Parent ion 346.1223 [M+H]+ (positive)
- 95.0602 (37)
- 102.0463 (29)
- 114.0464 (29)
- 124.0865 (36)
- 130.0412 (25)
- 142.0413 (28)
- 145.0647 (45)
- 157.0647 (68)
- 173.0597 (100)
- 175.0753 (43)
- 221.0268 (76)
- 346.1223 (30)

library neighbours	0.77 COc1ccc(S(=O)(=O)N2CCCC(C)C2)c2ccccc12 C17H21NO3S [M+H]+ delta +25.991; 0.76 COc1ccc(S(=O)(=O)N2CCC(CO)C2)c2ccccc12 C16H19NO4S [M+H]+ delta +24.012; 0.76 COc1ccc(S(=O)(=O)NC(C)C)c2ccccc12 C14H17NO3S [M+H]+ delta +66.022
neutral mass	345.1147
formula	C17H19N3O3S
precursor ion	C17H20N3O3S+
smiles	COc1ccc(S(=O)(=O)N(C)Cc2cnn(C)c2)c2ccccc12
instrument	Orbitrap ID-X, MSn scans merged into one pseudo-MS2
collision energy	merged NCE 20/30/40/60
